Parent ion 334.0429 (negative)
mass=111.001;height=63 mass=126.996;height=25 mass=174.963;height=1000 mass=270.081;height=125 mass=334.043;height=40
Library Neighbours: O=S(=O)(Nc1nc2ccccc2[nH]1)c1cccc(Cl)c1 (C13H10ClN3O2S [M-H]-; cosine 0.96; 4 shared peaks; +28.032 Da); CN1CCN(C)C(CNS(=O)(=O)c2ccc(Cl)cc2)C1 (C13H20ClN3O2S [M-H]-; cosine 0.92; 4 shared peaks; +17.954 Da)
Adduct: [M-H]-
Neutral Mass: 335.0495
Formula: C15H14ClN3O2S
Fragments: 174.963 C6H4ClO2S-; 111.001 C6H4Cl-
Groups: sulfonamide, benzene ring, imidazole, aryl chloride
Smiles: Cc1cc2nc(NS(=O)(=O)c3ccc(Cl)cc3)[nH]c2cc1C
Instrument: Orbitrap ID-X
Collision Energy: 45% (normalized)
